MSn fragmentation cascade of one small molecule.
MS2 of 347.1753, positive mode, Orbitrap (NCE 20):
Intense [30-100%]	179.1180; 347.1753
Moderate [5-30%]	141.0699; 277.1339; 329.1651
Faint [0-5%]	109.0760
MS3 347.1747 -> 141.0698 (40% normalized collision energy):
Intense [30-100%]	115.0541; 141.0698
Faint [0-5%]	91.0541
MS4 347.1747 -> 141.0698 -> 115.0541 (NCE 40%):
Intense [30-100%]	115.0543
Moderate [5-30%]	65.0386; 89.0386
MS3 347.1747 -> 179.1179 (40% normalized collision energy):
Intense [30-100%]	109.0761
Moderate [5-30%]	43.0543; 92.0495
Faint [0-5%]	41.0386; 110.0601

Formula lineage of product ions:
C22H23N2O2+ -(C11H14N2O2)-> C11H9+ -(C2H2)-> C9H7+
C22H23N2O2+ -(C12H8O)-> C10H15N2O+
adduct: [M+H]+
formula: C22H22N2O2
smiles: CC(C)C(=O)Nc1cccc(NC(=O)Cc2cccc3ccccc23)c1
